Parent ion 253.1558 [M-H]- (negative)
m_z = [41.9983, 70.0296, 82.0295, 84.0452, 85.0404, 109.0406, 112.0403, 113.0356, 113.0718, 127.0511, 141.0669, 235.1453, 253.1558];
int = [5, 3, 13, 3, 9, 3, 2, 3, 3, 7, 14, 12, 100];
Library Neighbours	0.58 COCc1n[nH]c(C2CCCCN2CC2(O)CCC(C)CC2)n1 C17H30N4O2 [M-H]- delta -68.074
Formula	C13H22N2O3
Precursor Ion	C13H21N2O3-
Diagnostic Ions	41.9983 = cyanate
Smiles	CC1CCCC(O)(CNC(=O)C2CCC(=O)N2)C1
Instrument	Orbitrap ID-X, MSn scans merged into one pseudo-MS2
Collision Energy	stepped or merged NCE 20/40/45/60
